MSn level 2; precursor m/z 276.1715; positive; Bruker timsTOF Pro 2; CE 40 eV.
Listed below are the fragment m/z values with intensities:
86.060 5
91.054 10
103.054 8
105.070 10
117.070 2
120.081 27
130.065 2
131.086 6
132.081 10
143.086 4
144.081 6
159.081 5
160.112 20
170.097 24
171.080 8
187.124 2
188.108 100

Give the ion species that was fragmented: [M+H]+. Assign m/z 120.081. C8H10N+. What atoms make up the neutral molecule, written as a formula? C15H21N3O2. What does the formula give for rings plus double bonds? 7. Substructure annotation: lactam, urea, benzene ring. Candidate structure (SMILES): C1CCN(CC(NC(=O)N(C)C)c2ccccc2)C1=O.
